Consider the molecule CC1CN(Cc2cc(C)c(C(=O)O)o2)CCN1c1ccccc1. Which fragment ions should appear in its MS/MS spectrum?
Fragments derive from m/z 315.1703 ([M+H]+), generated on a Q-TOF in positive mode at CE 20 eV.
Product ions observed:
ms2 <- data.frame(mz = c(95.051, 120.082, 134.097, 139.040, 161.108, 175.124, 176.131, 315.171),
  i = c(5, 10, 20, 34, 7, 16, 57, 100),
  ann = c("C6H7O+", "C8H10N+", "C9H12N+", "C7H7O3+", "C10H13N2+", "C11H15N2+", "C11H16N2+", "C18H23N2O3+"))
CCS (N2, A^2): 172.5
